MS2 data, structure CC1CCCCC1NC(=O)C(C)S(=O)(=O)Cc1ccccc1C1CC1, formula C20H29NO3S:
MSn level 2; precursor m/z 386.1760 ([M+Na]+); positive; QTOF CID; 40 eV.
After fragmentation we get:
91.0545 62 [C7H7+], 95.0345 14 [C3H6NNaO+], 109.0501 4 [C4H8NNaO+], 115.0557 3, 116.0630 20 [C9H8+], 129.0707 20, 131.0858 100 [C10H11+], 134.0949 17 [C7H13NNa+], 162.0906 3, 176.1046 22 [C9H15NNaO+], 176.1161 3 [C10H17NaO+], 190.1211 6 [C10H17NNaO+], 191.1283 31 [C10H18NNaO+].
